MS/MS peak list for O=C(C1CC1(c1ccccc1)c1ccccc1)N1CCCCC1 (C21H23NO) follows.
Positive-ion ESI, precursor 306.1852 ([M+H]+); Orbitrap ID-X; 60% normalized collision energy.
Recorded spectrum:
# m/z|Intensity|label
203.085|313|C16H11+
202.077|317|C16H10+
200.143|331|C14H18N+
178.077|256|C14H10+
117.070|304|C9H9+
115.054|1000|C9H7+
112.075|189|C6H10NO+
91.054|360|C7H7+
86.096|264|C5H12N+
84.080|319|C5H10N+
69.070|921|C5H9+
41.038|185|C3H5+
